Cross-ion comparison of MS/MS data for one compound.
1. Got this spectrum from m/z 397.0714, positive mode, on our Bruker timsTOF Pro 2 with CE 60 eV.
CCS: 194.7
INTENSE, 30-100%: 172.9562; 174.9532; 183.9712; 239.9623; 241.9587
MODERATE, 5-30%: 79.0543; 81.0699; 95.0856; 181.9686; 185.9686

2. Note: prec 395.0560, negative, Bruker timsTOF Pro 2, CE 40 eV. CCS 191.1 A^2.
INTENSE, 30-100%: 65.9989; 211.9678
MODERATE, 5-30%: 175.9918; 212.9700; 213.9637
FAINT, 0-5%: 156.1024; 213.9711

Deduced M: 396.0641 from 397.0714 as [M+H]+; 396.0633 from 395.0560 as [M-H]-.
{"formula": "C18H18Cl2N2O4", "fragments": "from the [M+H]+ precursor, 239.9623 C10H4Cl2NO2+; 183.9712 C8H4Cl2N+; 95.0856 C7H11+; 81.0699 C6H9+; 79.0543 C6H7+", "smiles": "O=C(O)CCC1CCN(C(=O)c2cc(-c3c(Cl)cccc3Cl)on2)CC1", "name": "3-{1-[5-(2,6-dichlorophenyl)-1,2-oxazole-3-carbonyl]piperidin-4-yl}propanoic acid"}
